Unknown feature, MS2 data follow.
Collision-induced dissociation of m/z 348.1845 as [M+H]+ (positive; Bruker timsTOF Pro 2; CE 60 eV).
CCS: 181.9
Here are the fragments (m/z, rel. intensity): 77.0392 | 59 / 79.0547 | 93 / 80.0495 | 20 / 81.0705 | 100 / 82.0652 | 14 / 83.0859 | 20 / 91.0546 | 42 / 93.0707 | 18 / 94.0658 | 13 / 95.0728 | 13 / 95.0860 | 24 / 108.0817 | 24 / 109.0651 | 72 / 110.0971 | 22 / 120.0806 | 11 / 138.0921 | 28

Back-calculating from [M+H]+, 348.1845 - 1.0073 yields a neutral mass of 347.1772 Da.
Taking C16H29NO5S from the 37 candidates at 10 ppm (+1.7 ppm error, RDBE 3).
Identify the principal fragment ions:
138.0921 C8H12NO+, loss of C8H18O4S
110.0971 C7H12N+, loss of C9H18O5S
109.0651 C7H9O+, loss of C9H21NO4S
108.0817 C7H10N+, loss of C9H20O5S
95.0860 C7H11+, loss of C9H19NO5S
91.0546 C7H7+, loss of C9H23NO5S
81.0705 C6H9+, loss of C10H21NO5S
79.0547 C6H7+, loss of C10H23NO5S
77.0392 C6H5+, loss of C10H25NO5S
Substructure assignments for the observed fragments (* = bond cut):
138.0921 *C(=O)C1CC12CCN(*)CC2
110.0971 *C1CC12CCN(*)CC2
108.0817 *C1CC12CCN(*)CC2
The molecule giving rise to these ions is COC(=O)C1CC12CCN(S(=O)(=O)CC(CC(C)C)OC)CC2 (C16H29NO5S).
Be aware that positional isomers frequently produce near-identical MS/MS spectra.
